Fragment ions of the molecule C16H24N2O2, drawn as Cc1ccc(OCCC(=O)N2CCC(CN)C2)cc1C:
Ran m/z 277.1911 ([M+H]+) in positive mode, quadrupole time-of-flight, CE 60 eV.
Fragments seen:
**above 30% of base peak** 105.0704 [C8H9+],79.0546 [C6H7+],103.0549 [C8H7+],77.0388 [C6H5+],84.0813 [C5H10N+]
**5-30%** 91.0549 [C7H7+],82.0653 [C5H8N+],107.0862 [C8H11+]
Collision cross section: 166.8
